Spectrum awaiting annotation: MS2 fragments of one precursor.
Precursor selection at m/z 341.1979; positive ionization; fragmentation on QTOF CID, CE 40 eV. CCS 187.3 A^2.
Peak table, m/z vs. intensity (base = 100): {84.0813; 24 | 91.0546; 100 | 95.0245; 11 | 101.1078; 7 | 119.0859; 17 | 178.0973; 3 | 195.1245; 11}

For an [M+H]+ ion, the uncharged species has mass 341.1979 - 1.0073 = 340.1906 Da.
Of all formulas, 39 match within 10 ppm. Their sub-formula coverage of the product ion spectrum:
C12H24N10S 0.0 ppm, 100%
C19H24N4O2 +2.1 ppm, 100%
C15H20N10 +9.9 ppm, 100%
Fragment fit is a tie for C19H24N4O2 and C15H20N10. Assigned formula C19H24N4O2 (+2.1 ppm, RDBE 10).
Product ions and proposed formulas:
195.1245 C9H15N4O+, loss of C10H10O
119.0859 C9H11+, loss of C10H14N4O2
101.1078 C5H13N2+, loss of C14H12N2O2
95.0245 C4H3N2O+, loss of C15H22N2O
91.0546 C7H7+, loss of C12H18N4O2; benzyl/tropylium
84.0813 C5H10N+, loss of C14H15N3O2; tetrahydropyridinium (piperidine type)
Parts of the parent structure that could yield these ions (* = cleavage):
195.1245 *N1CCC(NC(=O)c2cn[nH]c2)CC1
119.0859 *C(CC)c1ccccc1
101.1078 *NC1CCN(*)CC1
95.0245 *C(=O)c1cn[nH]c1
Structure: CCC(C(=O)N1CCC(NC(=O)c2cn[nH]c2)CC1)c1ccccc1 (C19H24N4O2).
